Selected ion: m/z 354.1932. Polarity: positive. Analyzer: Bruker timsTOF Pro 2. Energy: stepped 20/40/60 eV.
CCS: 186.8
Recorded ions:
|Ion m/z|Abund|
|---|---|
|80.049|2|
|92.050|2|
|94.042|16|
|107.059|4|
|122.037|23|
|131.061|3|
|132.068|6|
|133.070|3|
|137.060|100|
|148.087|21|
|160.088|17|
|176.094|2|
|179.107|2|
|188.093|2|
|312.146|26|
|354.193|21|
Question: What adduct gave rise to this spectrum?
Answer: [M+H]+
Question: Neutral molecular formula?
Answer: C19H23N5O2
Question: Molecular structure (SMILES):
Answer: COc1cc(CNc2cccc(-n3nnnc3C)c2)ccc1OC(C)C
